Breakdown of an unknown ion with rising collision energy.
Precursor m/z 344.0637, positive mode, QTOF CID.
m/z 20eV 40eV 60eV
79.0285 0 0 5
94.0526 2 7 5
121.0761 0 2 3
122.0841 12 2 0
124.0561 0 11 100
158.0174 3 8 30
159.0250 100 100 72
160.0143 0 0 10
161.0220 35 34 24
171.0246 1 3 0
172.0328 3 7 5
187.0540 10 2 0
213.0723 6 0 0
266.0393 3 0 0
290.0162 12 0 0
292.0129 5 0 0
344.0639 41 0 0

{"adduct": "[M+H]+", "fragments": "290.0162 C10H10ClFN3O2S+; 158.0174 C7H6ClFN+; 124.0561 C7H7FN+; 122.0841 C7H10N2+", "formula": "C14H15ClFN3O2S", "smiles": "O=S(=O)(Nc1c(C)cc(F)cc1Cl)c1ccnn1C1CCC1"}
